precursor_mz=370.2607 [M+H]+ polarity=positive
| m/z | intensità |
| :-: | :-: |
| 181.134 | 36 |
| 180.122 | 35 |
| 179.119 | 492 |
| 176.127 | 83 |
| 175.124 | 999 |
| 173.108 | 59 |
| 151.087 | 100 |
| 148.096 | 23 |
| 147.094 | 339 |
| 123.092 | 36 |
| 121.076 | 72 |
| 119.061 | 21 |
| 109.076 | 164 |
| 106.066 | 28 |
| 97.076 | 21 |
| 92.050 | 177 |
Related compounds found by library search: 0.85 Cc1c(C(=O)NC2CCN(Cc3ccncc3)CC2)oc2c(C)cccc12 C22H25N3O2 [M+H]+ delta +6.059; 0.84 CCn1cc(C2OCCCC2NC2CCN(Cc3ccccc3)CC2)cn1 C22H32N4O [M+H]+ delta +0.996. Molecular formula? C21H31N5O. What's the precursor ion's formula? C21H32N5O+. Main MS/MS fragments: 179.119 C10H15N2O+; 175.124 C11H15N2+; 147.094 C9H11N2+. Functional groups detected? secondary amine; tertiary amine; pyridine; piperidine; pyrazole. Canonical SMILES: CCn1cc(C2OCCCC2NC2CCN(Cc3ccncc3)CC2)cn1. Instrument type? Bruker timsTOF Pro 2. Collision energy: 40 eV. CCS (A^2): 187.8.
